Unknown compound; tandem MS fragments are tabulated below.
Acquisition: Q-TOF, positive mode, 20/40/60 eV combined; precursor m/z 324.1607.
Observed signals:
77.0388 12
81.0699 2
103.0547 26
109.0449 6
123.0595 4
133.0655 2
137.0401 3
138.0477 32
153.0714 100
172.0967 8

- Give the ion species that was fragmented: [M+H]+
- What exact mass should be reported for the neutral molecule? 323.1533
- Which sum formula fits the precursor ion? C17H23FNO4+
- Major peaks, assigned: 153.0714 C9H10FO+, 138.0477 C8H7FO+, 103.0547 C8H7+
- How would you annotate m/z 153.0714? C9H10FO+
- What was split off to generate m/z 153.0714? C8H13NO3
- Diagnostic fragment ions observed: 109.0449 = fluorobenzyl; 77.0388 = phenyl
- Elemental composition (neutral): C17H22FNO4
- rdbe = 7
- List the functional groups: carboxylic acid, amide, methoxy, benzene ring, aryl fluoride
- Best-matching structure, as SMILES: COc1ccc(F)cc1C(C)NC(=O)C1CCC(C(=O)O)CC1
